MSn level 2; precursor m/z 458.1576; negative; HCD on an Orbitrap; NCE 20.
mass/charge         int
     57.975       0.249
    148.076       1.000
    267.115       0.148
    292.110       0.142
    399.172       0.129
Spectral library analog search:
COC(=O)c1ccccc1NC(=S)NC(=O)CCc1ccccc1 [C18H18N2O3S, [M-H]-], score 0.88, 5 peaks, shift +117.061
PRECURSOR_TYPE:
[M-H]-
Candidate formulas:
C23H29N3O3S2 (-0.3 ppm), C13H27F2N9O3S2 (+0.5 ppm), C18H32F2NO6PS (-1.6 ppm), C20H30NO9P (-2.1 ppm); 113 CHNOPSFCl formulas within 5 ppm
Formula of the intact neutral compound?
C23H29N3O3S2
Compound:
N-({4-[cyclohexyl(methyl)sulfamoyl]phenyl}carbamothioyl)-3-phenylpropanamide
Any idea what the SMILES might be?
CN(C1CCCCC1)S(=O)(=O)c1ccc(NC(=S)NC(=O)CCc2ccccc2)cc1
